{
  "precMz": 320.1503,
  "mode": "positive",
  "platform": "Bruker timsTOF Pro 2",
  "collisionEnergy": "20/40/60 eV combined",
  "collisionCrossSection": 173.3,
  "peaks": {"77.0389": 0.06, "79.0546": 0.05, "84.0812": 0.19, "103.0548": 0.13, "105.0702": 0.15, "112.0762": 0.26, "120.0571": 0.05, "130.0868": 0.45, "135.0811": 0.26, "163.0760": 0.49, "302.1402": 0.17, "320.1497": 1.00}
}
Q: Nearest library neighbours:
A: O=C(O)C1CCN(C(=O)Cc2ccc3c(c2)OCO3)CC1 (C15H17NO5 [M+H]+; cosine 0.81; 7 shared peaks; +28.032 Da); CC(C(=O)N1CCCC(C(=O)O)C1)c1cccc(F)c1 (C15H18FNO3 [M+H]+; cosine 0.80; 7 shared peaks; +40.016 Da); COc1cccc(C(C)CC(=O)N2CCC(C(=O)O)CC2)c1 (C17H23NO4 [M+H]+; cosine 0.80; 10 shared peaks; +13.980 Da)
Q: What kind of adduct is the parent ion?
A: [M+H]+
Q: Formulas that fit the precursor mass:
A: C18H17N5O (-0.9 ppm), C8H23FN5O5P (+2.9 ppm), C17H21NO5 (+3.3 ppm), C9H24Cl2FN7 (-7.5 ppm), C18H22FNOS (+7.6 ppm); 33 CHNOPSFCl formulas within 10 ppm
Q: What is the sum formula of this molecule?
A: C17H21NO5
Q: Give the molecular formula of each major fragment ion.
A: 163.0760 C10H11O2+, 135.0811 C9H11O+, 130.0868 C6H12NO2+, 112.0762 C6H10NO+, 84.0812 C5H10N+
Q: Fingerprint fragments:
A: 84.0812 = tetrahydropyridinium (piperidine type); 77.0389 = phenyl
Q: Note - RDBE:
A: 8
Q: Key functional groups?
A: carboxylic acid; amide; methoxy; benzene ring; piperidine
Q: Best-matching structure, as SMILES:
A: COc1ccc2c(c1)CC(C(=O)N1CCCC(C(=O)O)C1)CO2
